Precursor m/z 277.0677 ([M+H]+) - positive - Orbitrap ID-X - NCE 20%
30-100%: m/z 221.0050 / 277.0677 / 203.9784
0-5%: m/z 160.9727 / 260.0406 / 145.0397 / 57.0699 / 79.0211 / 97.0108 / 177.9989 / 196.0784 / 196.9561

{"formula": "C10H16N2O3S2", "fragments": "260.0406 C10H14NO3S2+; 221.0050 C6H9N2O3S2+; 203.9784 C6H6NO3S2+; 160.9727 C5H5O2S2+", "neutral_losses": "H3N (ammonia) to 260.0406", "diagnostic_ions": "57.0699 = butyl cation", "rdbe": "4", "smiles": "c1(C)sc(C(=O)NC(C)CC)cc1S(N)(=O)=O"}
